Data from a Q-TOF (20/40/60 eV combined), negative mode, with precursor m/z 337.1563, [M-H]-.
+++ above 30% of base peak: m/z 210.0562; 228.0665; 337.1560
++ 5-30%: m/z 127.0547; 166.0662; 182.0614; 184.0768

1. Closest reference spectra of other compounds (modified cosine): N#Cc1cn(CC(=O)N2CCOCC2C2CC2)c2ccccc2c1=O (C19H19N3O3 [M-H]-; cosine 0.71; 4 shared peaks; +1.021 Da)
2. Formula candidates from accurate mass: C20H22N2O3 (+1.6 ppm), C11H27N6O2PS (-5.3 ppm), C16H28ClFO4 (-7.2 ppm); 45 CHNOPSFCl formulas within 10 ppm
3. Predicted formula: C20H22N2O3
4. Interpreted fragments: 210.0562 C13H8NO2-; 184.0768 C12H10NO-; 182.0614 C12H8NO-; 166.0662 C12H8N-; 127.0547 C10H7-
5. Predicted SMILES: O=C(NCC(=O)N1CCOCC12CCC2)c1ccc2ccccc2c1
